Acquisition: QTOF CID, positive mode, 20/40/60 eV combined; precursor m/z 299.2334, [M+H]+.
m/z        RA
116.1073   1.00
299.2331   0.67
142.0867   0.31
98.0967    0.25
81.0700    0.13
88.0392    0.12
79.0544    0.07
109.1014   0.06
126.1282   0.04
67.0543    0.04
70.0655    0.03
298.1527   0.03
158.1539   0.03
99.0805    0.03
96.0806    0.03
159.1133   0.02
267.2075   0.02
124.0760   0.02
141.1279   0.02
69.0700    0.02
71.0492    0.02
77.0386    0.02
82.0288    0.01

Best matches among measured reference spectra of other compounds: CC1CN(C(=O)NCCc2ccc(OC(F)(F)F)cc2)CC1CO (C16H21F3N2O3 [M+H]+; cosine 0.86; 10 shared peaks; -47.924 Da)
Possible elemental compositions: C16H30N2O3 (+1.6 ppm), C14H27FN6 (-6.7 ppm), C9H27FN8O2 (+6.8 ppm), C16H30F4 (-7.5 ppm), C14H29F3N2O (+9.8 ppm)
Write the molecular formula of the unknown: C16H30N2O3
Double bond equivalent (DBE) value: 3
Translate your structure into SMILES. CCC1(CC)C(NC(=O)N2CCCC(CO)C2)CC1OC
